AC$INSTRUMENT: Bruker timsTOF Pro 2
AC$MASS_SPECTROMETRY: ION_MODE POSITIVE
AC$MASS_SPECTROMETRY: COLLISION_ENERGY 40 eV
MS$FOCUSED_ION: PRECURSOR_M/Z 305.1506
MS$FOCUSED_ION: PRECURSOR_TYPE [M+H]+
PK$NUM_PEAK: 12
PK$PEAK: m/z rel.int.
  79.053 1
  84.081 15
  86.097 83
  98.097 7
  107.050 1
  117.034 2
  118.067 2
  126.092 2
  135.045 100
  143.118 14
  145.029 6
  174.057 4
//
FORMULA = C16H20N2O4
DIAGNOSTIC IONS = 84.081 = tetrahydropyridinium (piperidine type)
SMILES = O=C(Cc1cccc(C(=O)O)c1)NCC(=O)N1CCCCC1
